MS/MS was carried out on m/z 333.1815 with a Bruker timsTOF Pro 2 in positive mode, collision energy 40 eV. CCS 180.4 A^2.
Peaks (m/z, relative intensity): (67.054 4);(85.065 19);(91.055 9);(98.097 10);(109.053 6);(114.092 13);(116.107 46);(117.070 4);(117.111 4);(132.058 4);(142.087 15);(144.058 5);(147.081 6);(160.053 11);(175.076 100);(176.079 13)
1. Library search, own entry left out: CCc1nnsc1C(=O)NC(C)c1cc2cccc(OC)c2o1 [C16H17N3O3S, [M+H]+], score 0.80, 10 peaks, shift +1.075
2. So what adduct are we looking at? [M+H]+
3. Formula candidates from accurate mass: C13H27F3N2O2S (-0.9 ppm), C18H24N2O4 (+1.9 ppm), C21H23F3 (-2.9 ppm), C8H26Cl2N10 (+7.0 ppm); 35 CHNOPSFCl formulas within 10 ppm
4. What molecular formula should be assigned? C18H24N2O4
5. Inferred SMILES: c12cccc(OC)c1oc(C(C)NC(=O)N(C)CC1CCCO1)c2
